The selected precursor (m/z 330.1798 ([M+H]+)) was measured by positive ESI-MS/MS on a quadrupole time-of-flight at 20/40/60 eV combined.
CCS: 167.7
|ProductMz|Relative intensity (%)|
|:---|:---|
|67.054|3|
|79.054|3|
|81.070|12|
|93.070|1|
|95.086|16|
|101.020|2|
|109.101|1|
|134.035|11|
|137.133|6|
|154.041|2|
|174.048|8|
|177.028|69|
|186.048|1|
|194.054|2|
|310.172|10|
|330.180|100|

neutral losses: FH (hydrogen fluoride) to 310.172
formula: C16H22F3N3O
smiles: Cn1ncc(C(=O)N2CC3(C)CC2CC(C)(C)C3)c1C(F)(F)F
